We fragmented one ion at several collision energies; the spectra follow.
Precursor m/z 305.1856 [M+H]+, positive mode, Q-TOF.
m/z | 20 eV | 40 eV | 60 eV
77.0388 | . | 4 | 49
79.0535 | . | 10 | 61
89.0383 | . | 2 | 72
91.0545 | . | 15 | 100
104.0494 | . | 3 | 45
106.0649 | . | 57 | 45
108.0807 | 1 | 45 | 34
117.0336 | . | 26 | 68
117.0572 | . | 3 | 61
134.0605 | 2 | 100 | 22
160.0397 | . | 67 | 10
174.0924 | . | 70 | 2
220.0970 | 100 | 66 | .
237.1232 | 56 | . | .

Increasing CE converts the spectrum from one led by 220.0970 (C12H14NO3+) to one led by 91.0545 (C7H7+).
FRAGMENTS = 237.1232 C12H17N2O3+, 220.0970 C12H14NO3+, 174.0924 C11H12NO+, 160.0397 C9H6NO2+, 134.0605 C8H8NO+, 117.0572 C8H7N+, 117.0336 C8H5O+, 108.0807 C7H10N+
FORMULA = C17H24N2O3
SMILES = CCC(OC1CCCC1)C(=O)Nc1cc(C(N)=O)ccc1C
